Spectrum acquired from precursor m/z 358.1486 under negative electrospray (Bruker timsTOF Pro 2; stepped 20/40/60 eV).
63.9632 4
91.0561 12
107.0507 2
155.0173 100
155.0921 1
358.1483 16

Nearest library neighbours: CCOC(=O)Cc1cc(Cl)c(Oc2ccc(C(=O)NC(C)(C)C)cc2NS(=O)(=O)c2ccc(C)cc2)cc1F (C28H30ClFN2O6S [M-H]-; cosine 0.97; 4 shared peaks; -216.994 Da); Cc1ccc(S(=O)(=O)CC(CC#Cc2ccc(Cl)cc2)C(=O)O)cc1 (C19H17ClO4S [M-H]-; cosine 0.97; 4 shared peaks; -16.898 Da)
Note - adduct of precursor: [M-H]-
Chemical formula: C20H25NO3S
RDB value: 9
Functional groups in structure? amide, sulfone, benzene ring
Identify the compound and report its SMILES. O=S(=O)(CCC(=O)Nc1c(CC)cccc1CC)c1ccc(C)cc1
